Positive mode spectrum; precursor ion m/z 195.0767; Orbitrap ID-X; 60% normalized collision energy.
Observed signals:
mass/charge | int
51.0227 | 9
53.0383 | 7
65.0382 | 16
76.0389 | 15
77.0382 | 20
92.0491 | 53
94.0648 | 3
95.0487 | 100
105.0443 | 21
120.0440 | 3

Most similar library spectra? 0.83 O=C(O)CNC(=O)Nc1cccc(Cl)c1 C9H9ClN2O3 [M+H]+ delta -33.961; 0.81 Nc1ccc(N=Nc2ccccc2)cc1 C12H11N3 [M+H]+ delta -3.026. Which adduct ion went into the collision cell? [M+H]+. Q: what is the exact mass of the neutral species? 194.0691. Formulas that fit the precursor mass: C9H10N2O3 (+1.4 ppm), C7H12F2N2S (+2.6 ppm), C6H11FN2O4 (-4.4 ppm). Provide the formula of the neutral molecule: C9H10N2O3. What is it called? [(anilinocarbonyl)amino]acetic acid. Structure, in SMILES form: c1ccccc1NC(=O)NCC(=O)O.
